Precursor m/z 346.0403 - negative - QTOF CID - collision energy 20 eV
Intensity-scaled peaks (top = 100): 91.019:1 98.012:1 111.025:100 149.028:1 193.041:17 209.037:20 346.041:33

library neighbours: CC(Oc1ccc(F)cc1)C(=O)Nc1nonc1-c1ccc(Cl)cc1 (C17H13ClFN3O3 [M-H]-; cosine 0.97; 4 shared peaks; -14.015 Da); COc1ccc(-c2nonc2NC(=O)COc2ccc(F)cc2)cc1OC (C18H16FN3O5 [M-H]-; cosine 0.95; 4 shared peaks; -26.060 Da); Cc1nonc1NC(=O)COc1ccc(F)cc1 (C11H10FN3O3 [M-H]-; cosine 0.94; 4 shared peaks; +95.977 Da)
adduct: [M-H]-
formula: C16H11ClFN3O3
smiles: O=C(COc1ccc(F)cc1)Nc1nonc1-c1ccc(Cl)cc1
